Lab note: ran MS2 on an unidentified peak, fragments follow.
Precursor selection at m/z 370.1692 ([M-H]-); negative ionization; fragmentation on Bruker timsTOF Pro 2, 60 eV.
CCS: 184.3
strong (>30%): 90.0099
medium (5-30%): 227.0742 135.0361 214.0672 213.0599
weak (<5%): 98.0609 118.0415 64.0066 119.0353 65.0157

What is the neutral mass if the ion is [M-H]-? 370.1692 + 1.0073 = 371.1765 Da.
Elemental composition C19H22FN5O2 (+1.9 ppm, RDBE 11), picked from 55 formulas within 10 ppm.
Product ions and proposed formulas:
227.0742 C12H8FN4-, loss of C7H13NO2
213.0599 C11H6FN4-, loss of C8H15NO2
98.0609 C5H8NO-, loss of C14H13FN4O
90.0099 C4N3-, loss of C15H21FN2O2
This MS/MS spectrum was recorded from CC1(C(=O)NCCCc2nn(-c3ccc(F)cc3)c(N)c2C#N)CCCO1, which has the formula C19H22FN5O2.
